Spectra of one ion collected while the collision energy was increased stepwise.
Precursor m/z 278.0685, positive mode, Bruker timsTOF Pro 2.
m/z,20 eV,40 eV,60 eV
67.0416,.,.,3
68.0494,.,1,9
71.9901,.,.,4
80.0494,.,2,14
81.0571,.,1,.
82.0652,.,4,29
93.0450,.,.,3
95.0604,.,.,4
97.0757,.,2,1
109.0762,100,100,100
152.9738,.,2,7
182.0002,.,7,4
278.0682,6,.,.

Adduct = [M+H]+
Fragments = 109.0762 C6H9N2+; 80.0494 C5H6N+
Formula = C9H10F3N5S
Smiles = Cc1c(CNc2nnc(C(F)(F)F)s2)cnn1C
